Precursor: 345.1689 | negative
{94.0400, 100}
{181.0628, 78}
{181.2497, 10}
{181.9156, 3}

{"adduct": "[M-H]-", "candidate_formulas": "C10H28Cl2N8O (-0.4 ppm), C14H27N4O4P (-2.4 ppm), C16H22N6O3 (+2.4 ppm), C12H27FN2O8 (+3.0 ppm); 48 CHNOPSFCl formulas within 10 ppm", "formula": "C16H22N6O3", "precursor_ion": "C16H21N6O3-", "rdbe": "9", "smiles": "N(C(=O)NC(c1nc(C(C)C)no1)C1CCOCC1)c1cccnn1", "name": "1-[(oxan-4-yl)[3-(propan-2-yl)-1,2,4-oxadiazol-5-yl]methyl]-3-(pyridazin-3-yl)urea", "instrument": "Bruker timsTOF Pro 2", "collision_energy": "20/40/60 eV combined", "ccs": "200.1"}
